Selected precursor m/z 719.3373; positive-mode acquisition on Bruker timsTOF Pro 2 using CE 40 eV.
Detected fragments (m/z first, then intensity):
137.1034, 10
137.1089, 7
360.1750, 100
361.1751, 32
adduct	[2M+H]+
formula	C19H22FN3O3
groups	carboxylic acid, amide, benzene ring, pyrazole, aryl fluoride
smiles	Cc1nn(C)c(C)c1C(C)C(=O)N1CCc2c(F)ccc(C(=O)O)c2C1
